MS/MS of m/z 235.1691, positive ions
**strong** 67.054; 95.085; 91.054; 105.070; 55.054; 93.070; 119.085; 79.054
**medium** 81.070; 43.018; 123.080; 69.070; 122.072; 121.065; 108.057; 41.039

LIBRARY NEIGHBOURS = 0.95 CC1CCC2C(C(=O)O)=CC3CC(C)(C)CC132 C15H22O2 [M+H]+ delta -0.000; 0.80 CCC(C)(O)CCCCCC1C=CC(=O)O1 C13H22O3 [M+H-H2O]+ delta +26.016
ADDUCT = [M+H]+
CANDIDATE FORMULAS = C15H22O2 (-0.7 ppm), C10H23ClN4 (+3.0 ppm), C8H22N6S (-3.6 ppm)
FORMULA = C15H22O2
FRAGMENTS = 119.085 C9H11+, 105.070 C8H9+, 95.085 C7H11+, 93.070 C7H9+, 91.054 C7H7+, 79.054 C6H7+, 67.054 C5H7+, 55.054 C4H7+
DIAGNOSTIC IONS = 69.070 = prenyl cation
CLASS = Lipids and lipid-like molecules > Prenol lipids > Sesquiterpenoids
NP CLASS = Terpenoids / Sesquiterpenoids
SMILES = CC(C)=C1CC2(C)C(=CC1=O)CCC(O)C2C
NAME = Isopetasol
INSTRUMENT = Orbitrap ID-X
COLLISION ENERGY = NCE 60
